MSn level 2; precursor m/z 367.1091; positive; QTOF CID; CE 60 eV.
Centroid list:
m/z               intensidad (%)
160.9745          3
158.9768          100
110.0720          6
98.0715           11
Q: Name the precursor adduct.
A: [M+H]+
Q: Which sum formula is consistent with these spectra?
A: C17H20Cl2N4O
Q: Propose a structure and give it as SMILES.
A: Cc1nnc(CNC(=O)C2(c3ccc(Cl)cc3Cl)CCCC2)n1C
Q: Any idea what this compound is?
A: 1-(2,4-dichlorophenyl)-N-[(4,5-dimethyl-4H-1,2,4-triazol-3-yl)methyl]cyclopentane-1-carboxamide
